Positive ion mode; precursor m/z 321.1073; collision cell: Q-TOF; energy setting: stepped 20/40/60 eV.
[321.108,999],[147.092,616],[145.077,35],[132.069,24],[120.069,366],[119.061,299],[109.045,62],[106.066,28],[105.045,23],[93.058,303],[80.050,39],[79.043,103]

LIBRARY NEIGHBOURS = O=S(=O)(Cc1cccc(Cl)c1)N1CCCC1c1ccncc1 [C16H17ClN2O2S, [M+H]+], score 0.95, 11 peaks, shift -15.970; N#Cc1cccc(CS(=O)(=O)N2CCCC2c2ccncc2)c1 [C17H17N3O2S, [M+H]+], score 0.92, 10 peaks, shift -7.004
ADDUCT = [M+H]+
NEUTRAL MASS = 320.0995
FORMULA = C16H17FN2O2S
PRECURSOR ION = C16H18FN2O2S+
FRAGMENTS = 109.045 C7H6F+, 93.058 C6H7N+
SMILES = O=S(=O)(Cc1ccc(F)cc1)N1CCCC1c1ccncc1
